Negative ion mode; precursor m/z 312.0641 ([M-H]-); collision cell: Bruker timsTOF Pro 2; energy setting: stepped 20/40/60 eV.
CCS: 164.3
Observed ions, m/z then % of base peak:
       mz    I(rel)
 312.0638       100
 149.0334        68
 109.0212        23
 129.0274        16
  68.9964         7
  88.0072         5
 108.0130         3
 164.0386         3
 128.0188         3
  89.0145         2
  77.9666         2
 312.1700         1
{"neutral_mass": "313.0708", "formula": "C10H14F3N3O3S", "groups": "sulfonamide, pyrazole, trifluoromethyl", "smiles": "CC1(NS(=O)(=O)c2cnn(CC(F)(F)F)c2)CCOC1"}
